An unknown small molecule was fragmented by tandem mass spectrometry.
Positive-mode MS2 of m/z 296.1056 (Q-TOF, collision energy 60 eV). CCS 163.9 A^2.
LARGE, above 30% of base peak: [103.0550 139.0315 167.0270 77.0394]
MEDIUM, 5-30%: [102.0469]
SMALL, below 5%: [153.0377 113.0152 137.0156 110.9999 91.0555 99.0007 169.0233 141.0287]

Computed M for [M+H]+: 296.1056 - 1.0073 = 295.0983
Accurate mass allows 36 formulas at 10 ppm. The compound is C15H18ClNO3 (+2.7 ppm, 7 rings plus double bonds).
The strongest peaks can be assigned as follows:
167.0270 C9H8ClO+, loss of C6H11NO2
139.0315 C8H8Cl+, loss of C7H11NO3
103.0550 C8H7+, loss of C7H12ClNO3
102.0469 C8H6+, loss of C7H13ClNO3
77.0394 C6H5+, loss of C9H14ClNO3; phenyl
Substructure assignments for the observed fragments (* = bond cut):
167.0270 *C(=O)c1cc(C)c(C)cc1Cl
139.0315 *c1cc(C)c(C)cc1Cl
103.0550 *c1cc(C)c(C)cc1*
102.0469 *c1cc(C)c(C)cc1*
Best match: Cc1cc(Cl)c(C(=O)N2CCCC2CC(=O)O)cc1C [C15H18ClNO3]
